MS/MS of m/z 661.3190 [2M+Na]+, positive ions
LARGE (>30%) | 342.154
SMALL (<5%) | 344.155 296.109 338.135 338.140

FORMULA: C15H21N5O3
FRAGMENTS: 342.154 C15H21N5NaO3+
INSTRUMENT: Bruker timsTOF Pro 2
COLLISION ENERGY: stepped 20/40/60 eV
CCS: 247.7
